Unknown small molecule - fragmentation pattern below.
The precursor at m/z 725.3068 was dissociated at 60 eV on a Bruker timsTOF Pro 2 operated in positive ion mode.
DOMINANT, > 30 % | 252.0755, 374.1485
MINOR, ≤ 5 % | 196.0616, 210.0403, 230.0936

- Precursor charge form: [2M+Na]+
- So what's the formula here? C20H21N3O3
- What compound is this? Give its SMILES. Cc1ccn2c(=O)c(C(=O)NCCOc3c(C)cccc3C)cnc2c1
- Proposed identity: N-[2-(2,6-dimethylphenoxy)ethyl]-8-methyl-4-oxo-4H-pyrido[1,2-a]pyrimidine-3-carboxamide
